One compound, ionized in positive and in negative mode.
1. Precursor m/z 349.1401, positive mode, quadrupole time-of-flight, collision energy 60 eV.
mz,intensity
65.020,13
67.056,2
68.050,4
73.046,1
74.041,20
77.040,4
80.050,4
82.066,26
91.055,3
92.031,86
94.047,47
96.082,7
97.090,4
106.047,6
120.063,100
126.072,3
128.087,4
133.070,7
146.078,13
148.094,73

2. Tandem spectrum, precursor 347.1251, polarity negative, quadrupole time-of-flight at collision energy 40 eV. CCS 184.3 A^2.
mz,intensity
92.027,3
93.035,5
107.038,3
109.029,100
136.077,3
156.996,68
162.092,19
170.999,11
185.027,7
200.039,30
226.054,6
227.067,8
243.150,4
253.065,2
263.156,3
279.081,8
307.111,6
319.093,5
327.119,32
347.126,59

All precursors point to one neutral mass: 348.1328 from 349.1401 as [M+H]+; 348.1324 from 347.1251 as [M-H]-.
Molecular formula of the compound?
C15H22F2N2O3S
Top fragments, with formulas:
from the [M+H]+ precursor, 148.094 C7H12F2N+, 120.063 C5H8F2N+, 94.047 C3H6F2N+, 92.031 C3H4F2N+, 82.066 C5H8N+
Proposed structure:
CCOc1cccc(S(=O)(=O)NC2CCN(CC(F)F)CC2)c1
